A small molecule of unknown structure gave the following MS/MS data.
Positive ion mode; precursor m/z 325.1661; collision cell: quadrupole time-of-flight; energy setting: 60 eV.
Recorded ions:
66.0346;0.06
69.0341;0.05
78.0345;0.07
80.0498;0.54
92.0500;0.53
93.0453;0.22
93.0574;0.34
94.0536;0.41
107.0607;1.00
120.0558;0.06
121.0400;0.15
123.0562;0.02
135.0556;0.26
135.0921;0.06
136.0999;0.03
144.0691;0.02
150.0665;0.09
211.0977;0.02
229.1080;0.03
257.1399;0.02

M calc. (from [M+H]+): 325.1661 - 1.0073 = 324.1588 Da
33 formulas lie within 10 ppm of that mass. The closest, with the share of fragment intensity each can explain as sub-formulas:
C18H20N4O2 +0.6 ppm, 83%
C15H21FN4O3 -2.9 ppm, 82%
C16H25N2O3P -4.5 ppm, 82%
C11H17FN10O +5.4 ppm, 83%
C15H24N4O2S -9.8 ppm, 82%
Parsimony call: C18H20N4O2 (+0.6 ppm, RDBE 11) beats C11H17FN10O, which covers the fragments equally but needs more heteroatom kinds.
Main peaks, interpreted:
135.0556 C7H7N2O+, loss of C11H14N2O
121.0400 C6H5N2O+, loss of C12H16N2O
107.0607 C6H7N2+, loss of C12H14N2O2
94.0536 C5H6N2+, loss of C13H15N2O2
93.0574 C6H7N+, loss of C12H14N3O2
93.0453 C5H5N2+, loss of C13H16N2O2
92.0500 C6H6N+, loss of C12H15N3O2
80.0498 C5H6N+, loss of C13H15N3O2
78.0345 C5H4N+, loss of C13H17N3O2
Cleavage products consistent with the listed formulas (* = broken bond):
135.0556 *C(=O)N(*)Cc1ccncc1
107.0607 *N(*)Cc1ccncc1
94.0536 *Nc1cc(*)ccn1
93.0574 *Cc1ccncc1
Answer: C18H20N4O2, CCN(Cc1ccncc1)C(=O)c1ccnc(NC(=O)C2CC2)c1
